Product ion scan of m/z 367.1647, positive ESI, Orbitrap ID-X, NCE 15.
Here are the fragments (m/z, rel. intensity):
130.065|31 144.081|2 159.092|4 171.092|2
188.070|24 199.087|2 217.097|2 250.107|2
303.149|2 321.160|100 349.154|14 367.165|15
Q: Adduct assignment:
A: [M+H]+
Q: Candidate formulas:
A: C18H26ClF3O2 (+0.2 ppm), C19H24F2N2OS (-0.9 ppm), C21H22N2O4 (-1.5 ppm), C16H22F4N2O3 (+2.1 ppm), C14H27F4O4P (-2.4 ppm); 40 CHNOPSFCl formulas within 5 ppm
Q: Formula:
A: C21H22N2O4
Q: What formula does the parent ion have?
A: C21H23N2O4+
Q: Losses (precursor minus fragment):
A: H2O (water) to 349.154; CH2O2 (formic acid (or H2O + CO)) to 321.160
Q: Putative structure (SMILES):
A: Cc1ccc(C)c(OCC(=O)NC(Cc2c[nH]c3ccccc23)C(=O)O)c1
